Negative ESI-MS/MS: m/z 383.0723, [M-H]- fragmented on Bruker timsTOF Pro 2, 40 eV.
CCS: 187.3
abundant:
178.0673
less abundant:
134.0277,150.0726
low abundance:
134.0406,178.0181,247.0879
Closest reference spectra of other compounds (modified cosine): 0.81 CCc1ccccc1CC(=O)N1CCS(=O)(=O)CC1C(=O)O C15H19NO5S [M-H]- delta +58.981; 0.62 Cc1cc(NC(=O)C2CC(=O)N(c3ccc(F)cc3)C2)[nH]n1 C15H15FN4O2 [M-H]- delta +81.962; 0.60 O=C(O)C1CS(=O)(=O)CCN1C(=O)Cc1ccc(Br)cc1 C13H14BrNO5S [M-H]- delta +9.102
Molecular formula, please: C16H17FN2O6S
Assigned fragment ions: 178.0673 C10H9FNO-; 150.0726 C9H9FN-; 134.0277 C4H8NO2S-
Enter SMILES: C1CN(c2ccc(F)cc2)C(=O)C1C(=O)N1CCS(=O)(=O)CC1C(=O)O
